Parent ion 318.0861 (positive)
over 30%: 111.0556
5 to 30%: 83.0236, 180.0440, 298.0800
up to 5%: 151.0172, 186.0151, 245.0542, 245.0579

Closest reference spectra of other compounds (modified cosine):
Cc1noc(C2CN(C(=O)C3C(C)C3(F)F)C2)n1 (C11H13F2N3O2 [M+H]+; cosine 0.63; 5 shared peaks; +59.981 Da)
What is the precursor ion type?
[M+H]+
Which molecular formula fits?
C13H11F4N3O2
Which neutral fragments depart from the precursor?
FH (hydrogen fluoride) to 298.0800
Resolved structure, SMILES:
CN(CCC#N)C(=O)C(=O)Nc1cc(C(F)(F)F)ccc1F
Compound:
N-(2-cyanoethyl)-N'-[2-fluoro-5-(trifluoromethyl)phenyl]-N-methylethanediamide
Which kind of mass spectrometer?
Bruker timsTOF Pro 2
Collision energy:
stepped 20/40/60 eV
CCS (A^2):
166.1
